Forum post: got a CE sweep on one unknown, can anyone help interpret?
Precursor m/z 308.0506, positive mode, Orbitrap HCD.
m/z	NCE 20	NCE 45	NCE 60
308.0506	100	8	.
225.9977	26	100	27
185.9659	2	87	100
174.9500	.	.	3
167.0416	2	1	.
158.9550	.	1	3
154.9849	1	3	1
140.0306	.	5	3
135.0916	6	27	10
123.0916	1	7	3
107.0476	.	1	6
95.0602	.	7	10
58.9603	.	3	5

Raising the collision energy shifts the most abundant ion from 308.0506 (C12H15BrN5+) to 185.9659 (C5H5BrN3+).
Adduct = [M+H]+
Fragments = 225.9977 C8H9BrN3+; 185.9659 C5H5BrN3+; 135.0916 C8H11N2+
Formula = C12H14BrN5
Smiles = Cc1cnn(CC2CN(c3ncc(Br)cn3)C2)c1
